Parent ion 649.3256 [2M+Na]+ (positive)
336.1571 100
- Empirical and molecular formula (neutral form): C19H23NO3
- Which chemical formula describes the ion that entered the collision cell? C38H46N2NaO6+
- Which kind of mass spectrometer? Bruker timsTOF Pro 2
- Which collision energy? 20/40/60 eV combined
- CCS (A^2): 241.5
